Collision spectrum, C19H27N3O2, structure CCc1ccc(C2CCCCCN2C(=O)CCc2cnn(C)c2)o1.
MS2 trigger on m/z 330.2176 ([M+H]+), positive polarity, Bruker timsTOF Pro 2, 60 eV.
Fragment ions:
Intense (>30%): 95.061 [C5H7N2+]
Moderate (5-30%): 79.055 [C6H7+] / 91.055 [C7H7+] / 98.097 [C6H12N+] / 109.066 [C7H9O+] / 109.077 [C6H9N2+]
Faint (<5%): 77.040 [C6H5+] / 81.071 [C6H9+]
